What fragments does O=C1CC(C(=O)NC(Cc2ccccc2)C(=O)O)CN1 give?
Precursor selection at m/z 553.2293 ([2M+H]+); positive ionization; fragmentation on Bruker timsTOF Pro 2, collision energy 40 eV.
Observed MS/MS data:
120.081(19%)
166.086(8%)
202.087(15%)
231.114(100%)
248.093(12%)
277.119(32%)
CCS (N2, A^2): 225.1
